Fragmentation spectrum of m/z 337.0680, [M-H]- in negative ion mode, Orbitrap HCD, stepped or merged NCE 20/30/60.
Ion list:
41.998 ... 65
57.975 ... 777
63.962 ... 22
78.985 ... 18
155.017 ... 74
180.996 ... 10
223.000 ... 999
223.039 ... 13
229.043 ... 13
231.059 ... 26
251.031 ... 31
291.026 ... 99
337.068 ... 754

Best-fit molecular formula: C15H18N2O3S2
Top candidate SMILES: s1c2c(c3c(=O)[nH]c(SCCCC(=O)OCC)nc13)CCC2
